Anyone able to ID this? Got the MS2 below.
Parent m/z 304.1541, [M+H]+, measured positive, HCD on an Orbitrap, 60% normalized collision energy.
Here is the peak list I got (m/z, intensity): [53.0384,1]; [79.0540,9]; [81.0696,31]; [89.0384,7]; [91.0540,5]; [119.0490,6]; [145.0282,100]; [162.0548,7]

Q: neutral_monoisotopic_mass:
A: 303.1471
Q: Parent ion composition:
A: C17H22NO4+
Q: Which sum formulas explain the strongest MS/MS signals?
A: 162.0548 C9H8NO2+; 145.0282 C9H5O2+; 89.0384 C7H5+; 81.0696 C6H9+; 79.0540 C6H7+
Q: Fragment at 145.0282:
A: C9H5O2+
Q: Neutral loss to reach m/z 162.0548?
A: C8H14O2
Q: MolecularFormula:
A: C17H21NO4
Q: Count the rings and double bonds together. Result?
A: 8
Q: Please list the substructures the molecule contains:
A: amide; alcohol; benzene ring; furan
Q: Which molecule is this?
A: N-((1-(2-hydroxyethoxy)cyclopentyl)methyl)benzofuran-2-carboxamide
Q: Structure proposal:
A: O=C(NCC1(OCCO)CCCC1)c1cc2ccccc2o1
